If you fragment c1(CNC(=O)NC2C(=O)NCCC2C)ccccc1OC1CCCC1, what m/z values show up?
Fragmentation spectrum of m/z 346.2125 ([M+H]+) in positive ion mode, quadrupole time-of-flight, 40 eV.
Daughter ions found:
84.081   90 "C5H10N+" | 107.050   53 "C7H7O+" | 111.092   14 "C6H11N2+" | 129.103   100 "C6H13N2O+"
CCS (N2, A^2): 181.2
